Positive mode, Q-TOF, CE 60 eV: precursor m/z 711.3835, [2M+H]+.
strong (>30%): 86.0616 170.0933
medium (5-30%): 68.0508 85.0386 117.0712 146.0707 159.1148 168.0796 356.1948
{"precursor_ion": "C40H51N6O6+", "fragments": "170.0933 C7H12N3O2+; 168.0796 C12H10N+; 146.0707 C8H8N3+; 117.0712 C9H9+; 86.0616 C4H8NO+; 85.0386 C3H5N2O+; 68.0508 C4H6N+", "formula": "C20H25N3O3", "rdbe": "10", "smiles": "O=C(CC=Cc1ccc(C(C)C)cc1)N1CC(O)CC1c1nnc(C)o1"}
